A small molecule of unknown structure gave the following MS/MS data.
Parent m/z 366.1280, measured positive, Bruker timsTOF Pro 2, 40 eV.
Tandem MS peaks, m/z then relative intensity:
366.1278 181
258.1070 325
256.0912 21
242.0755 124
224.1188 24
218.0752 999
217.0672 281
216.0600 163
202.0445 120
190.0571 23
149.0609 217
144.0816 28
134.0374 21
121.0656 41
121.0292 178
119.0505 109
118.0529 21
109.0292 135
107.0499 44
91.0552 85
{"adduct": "[M+H]+", "formula": "C20H19N3O2S", "smiles": "c1ccc(-n2c(SCC3COc4ccccc4O3)nnc2C2CC2)cc1"}
